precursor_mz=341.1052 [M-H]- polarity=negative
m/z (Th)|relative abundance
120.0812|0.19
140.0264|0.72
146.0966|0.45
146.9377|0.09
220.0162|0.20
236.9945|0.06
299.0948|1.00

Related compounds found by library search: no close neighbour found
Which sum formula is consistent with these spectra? C19H19ClN2O2
What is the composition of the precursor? C19H18ClN2O2-
Resolved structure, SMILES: CCc1ccc(NC2CC(=O)N(c3ccc(Cl)cc3C)C2=O)cc1
Exam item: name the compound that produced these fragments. 1-(4-chloro-2-methylphenyl)-3-(4-ethylanilino)-2,5-pyrrolidinedione
Instrument: Orbitrap ID-X
Which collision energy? NCE 20
